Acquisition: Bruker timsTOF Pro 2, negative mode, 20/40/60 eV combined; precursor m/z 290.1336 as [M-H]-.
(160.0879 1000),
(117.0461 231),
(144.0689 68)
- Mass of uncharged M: 291.1405
- Candidate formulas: C15H21N3OS (+1.2 ppm), C12H19F6N (-4.4 ppm), C12H19F2N3O3 (+4.9 ppm), C10H21F4N3S (+5.6 ppm), C9H21ClF3N5 (-9.9 ppm); 21 CHNOPSFCl formulas within 10 ppm
- Which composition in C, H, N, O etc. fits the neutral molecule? C15H21N3OS
- Fragment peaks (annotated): 160.0879 C9H10N3-; 144.0689 C9H8N2-; 117.0461 C7H5N2-
- Compound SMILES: CC(NC(=O)CSC(C)(C)C)c1nc2ccccc2[nH]1
